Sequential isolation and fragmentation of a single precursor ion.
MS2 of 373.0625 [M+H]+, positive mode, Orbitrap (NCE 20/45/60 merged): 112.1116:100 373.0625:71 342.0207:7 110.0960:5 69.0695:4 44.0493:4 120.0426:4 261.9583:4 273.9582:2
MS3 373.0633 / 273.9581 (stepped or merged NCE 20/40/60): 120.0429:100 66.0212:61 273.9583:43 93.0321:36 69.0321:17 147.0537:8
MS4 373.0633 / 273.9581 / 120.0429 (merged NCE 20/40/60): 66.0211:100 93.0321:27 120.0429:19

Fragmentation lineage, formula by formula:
C12H18IN6+, minus C6H13N gives C6H5IN5+
Question: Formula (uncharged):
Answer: C12H17IN6
Question: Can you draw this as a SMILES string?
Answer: CN1CCC(Cn2nc(I)c3c(N)ncnc32)CC1
